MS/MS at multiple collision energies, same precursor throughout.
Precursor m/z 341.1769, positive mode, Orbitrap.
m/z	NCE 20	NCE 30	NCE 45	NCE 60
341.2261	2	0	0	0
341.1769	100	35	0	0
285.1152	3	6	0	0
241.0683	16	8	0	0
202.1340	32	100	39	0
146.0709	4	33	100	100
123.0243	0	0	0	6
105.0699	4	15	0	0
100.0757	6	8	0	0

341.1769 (C19H22FN4O+) is most intense at low collision energy but is overtaken by 146.0709 (C8H8N3+) at high collision energy.
- So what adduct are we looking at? [M+H]+
- Assign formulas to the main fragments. 202.1340 C12H16N3+; 146.0709 C8H8N3+
- Assigned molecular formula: C19H21FN4O
- Give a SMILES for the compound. CC(C)Cn1c(CCNC(=O)c2ccccc2F)nc2cccnc21
- What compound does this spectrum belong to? 2-FLUORO-N-{2-[3-(2-METHYLPROPYL)-3H-IMIDAZO[4,5-B]PYRIDIN-2-YL]ETHYL}BENZAMIDE
